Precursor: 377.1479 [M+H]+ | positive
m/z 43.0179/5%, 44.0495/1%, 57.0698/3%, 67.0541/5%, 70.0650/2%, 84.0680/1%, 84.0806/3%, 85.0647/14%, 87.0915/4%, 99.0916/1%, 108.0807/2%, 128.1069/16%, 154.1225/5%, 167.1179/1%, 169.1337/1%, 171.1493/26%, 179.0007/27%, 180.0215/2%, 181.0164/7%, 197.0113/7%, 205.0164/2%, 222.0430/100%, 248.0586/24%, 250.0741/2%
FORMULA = C17H21ClN6O2
FRAGMENTS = 171.1493 C9H19N2O+, 154.1225 C9H16NO+, 128.1069 C7H14NO+, 85.0647 C5H9O+, 67.0541 C5H7+
DIAGNOSTIC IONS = 57.0698 = butyl cation
RDBE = 10
SMILES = O=C(c1cc(Cl)ccc1-n1cnnn1)N1CCN(CC2CCCO2)CC1
INSTRUMENT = Orbitrap ID-X
COLLISION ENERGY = 30% (normalized)
